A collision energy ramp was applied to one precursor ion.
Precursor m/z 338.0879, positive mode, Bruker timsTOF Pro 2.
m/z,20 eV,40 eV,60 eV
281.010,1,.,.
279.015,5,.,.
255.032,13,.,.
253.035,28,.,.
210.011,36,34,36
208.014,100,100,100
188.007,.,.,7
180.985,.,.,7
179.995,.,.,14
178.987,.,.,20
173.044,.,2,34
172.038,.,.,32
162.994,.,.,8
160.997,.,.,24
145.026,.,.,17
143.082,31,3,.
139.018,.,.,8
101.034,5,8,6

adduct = [M+H]+
formula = C13H15ClF3N3O2
smiles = CC(C)NC(=O)NC(=O)CNc1ccc(Cl)c(C(F)(F)F)c1
